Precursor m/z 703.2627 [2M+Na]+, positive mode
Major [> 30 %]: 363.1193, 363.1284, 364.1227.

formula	C18H20N4OS
instrument	Bruker timsTOF Pro 2
collision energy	60 eV
ccs	259.3
